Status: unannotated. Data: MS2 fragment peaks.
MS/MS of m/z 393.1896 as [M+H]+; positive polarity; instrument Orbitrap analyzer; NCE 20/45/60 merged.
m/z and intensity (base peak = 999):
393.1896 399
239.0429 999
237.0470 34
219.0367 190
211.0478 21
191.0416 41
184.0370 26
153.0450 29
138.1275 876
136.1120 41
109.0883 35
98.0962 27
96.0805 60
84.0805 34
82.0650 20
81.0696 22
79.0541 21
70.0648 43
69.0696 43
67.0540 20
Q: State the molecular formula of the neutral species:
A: C20H23F3N4O
Q: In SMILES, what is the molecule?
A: O=C(NCC1CCN(C2CC2)CC1)c1cnn(-c2ccccc2)c1C(F)(F)F
